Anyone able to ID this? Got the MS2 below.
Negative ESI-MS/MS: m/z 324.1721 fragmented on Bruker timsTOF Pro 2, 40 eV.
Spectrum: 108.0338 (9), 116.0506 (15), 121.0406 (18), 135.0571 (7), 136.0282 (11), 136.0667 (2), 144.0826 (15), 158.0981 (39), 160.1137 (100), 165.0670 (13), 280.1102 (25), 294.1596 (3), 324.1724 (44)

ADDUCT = [M-H]-
FORMULA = C19H23N3O2
GROUPS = amide; benzene ring; pyrazole
SMILES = CC(C)C1CN(C(=O)c2c[nH]nc2C2CCOC2)c2ccccc21
